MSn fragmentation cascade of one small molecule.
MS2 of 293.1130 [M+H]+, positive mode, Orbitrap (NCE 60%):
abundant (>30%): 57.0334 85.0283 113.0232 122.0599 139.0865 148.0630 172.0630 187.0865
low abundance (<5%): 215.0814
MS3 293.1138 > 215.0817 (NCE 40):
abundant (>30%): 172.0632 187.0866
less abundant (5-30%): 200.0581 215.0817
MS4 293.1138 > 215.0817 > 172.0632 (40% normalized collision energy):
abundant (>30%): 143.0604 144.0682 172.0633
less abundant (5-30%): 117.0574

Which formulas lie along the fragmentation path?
C14H17N2O5+ -(C2H6O3)-> C12H11N2O2+ -(C2H3O)-> C10H8N2O+
Q: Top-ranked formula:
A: C14H16N2O5
Q: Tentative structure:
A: COc1ccc(NC(C)=O)c(NC(=O)C2CC2C(=O)O)c1
